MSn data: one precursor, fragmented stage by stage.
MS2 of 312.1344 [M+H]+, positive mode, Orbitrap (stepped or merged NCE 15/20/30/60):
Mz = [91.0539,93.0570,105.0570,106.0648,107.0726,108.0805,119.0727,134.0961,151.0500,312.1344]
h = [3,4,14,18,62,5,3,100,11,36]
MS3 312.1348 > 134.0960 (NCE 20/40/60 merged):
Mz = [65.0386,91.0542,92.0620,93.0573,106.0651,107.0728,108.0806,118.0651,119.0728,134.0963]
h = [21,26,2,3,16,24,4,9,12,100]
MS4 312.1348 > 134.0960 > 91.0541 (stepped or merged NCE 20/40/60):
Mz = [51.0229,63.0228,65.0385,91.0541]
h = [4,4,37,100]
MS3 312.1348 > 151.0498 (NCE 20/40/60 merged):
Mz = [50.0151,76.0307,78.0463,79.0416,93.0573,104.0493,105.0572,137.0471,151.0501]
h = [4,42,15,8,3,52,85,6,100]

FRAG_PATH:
C17H18N3O3+ -(C8H6N2O3)-> C9H12N+ -(C2H5N)-> C7H7+
C17H18N3O3+ -(C10H11NO)-> C7H7N2O2+
Determine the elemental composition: C17H17N3O3. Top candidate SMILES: Cc1cccc(NC2CCN(c3cccc([N+](=O)[O-])c3)C2=O)c1.
